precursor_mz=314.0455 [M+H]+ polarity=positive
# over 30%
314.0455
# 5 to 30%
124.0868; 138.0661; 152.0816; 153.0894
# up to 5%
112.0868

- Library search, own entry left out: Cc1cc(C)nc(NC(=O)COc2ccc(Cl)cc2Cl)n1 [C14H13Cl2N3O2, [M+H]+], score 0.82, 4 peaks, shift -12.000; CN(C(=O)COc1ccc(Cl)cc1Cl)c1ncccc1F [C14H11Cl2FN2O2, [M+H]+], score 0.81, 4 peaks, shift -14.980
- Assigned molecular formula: C13H13Cl2N3O2
- Determine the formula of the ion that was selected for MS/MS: C13H14Cl2N3O2+
- Proposed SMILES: Cc1cc(NC(=O)COc2ccc(Cl)cc2Cl)n(C)n1
- Instrument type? Orbitrap ID-X
- Energy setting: NCE 20%
